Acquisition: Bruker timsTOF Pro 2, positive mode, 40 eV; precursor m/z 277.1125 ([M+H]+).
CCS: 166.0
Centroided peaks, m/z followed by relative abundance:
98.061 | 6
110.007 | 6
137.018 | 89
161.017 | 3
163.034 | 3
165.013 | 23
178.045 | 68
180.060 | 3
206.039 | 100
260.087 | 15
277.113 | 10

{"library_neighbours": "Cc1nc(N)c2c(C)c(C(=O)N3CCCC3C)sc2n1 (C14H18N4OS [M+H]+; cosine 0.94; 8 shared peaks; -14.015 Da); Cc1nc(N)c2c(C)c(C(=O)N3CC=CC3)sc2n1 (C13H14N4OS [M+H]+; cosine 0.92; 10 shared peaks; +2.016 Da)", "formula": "C13H16N4OS", "neutral_losses": "H3N (ammonia) to 260.087; C4H9N (pyrrolidine) to 206.039", "smiles": "Cc1nc(N)c2c(C)c(C(=O)N3CCCC3)sc2n1"}
